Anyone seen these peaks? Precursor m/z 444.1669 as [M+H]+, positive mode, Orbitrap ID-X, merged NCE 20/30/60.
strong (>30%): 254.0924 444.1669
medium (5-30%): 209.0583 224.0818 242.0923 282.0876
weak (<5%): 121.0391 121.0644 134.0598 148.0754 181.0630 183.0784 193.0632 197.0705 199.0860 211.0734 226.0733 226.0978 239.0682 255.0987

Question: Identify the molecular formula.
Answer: C24H21N5O4
Question: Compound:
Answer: 5-{[3-(3-ETHOXYPHENYL)-1,2,4-OXADIAZOL-5-YL]METHYL}-2-(3-METHOXYPHENYL)-4H,5H-PYRAZOLO[1,5-A]PYRAZIN-4-ONE
Question: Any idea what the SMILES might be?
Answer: CCOc1cccc(-c2noc(Cn3ccn4nc(-c5cccc(OC)c5)cc4c3=O)n2)c1
